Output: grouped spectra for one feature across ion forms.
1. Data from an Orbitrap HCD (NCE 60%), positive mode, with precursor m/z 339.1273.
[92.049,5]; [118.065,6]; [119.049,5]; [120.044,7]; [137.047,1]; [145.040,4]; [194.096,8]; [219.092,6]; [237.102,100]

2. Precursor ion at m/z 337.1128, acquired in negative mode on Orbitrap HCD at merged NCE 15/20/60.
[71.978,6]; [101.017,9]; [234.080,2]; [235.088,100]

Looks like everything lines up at 338.1200 from 339.1273 as [M+H]+, 338.1201 from 337.1128 as [M-H]- neutral.
Formula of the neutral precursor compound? C18H18N4OS. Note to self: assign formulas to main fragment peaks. from the [M-H]- precursor, 235.088 C15H11N2O-; 101.017 C3H5N2S-; 71.978 CN2S-. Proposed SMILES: c1cccc2c(=O)n(NC(=S)NCC)c(-c3ccc(C)cc3)nc12.
